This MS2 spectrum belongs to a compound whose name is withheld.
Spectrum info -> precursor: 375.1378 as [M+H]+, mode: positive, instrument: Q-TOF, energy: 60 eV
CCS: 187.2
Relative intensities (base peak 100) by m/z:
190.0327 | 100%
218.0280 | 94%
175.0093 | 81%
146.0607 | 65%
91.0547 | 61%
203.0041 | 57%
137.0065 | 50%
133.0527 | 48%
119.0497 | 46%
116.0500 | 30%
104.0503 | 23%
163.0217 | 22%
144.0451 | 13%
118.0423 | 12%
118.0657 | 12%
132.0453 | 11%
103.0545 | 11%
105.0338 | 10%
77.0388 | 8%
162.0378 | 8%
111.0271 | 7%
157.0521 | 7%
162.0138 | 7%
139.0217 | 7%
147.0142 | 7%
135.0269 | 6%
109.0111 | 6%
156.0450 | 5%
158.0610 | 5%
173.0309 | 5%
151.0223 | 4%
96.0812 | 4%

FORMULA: C19H22N2O4S
GROUPS: carboxylic acid; amide; methoxy; benzene ring; piperidine; thiazole
SMILES: COc1ccccc1-c1nc(C(=O)N2CCCC(CCC(=O)O)C2)cs1
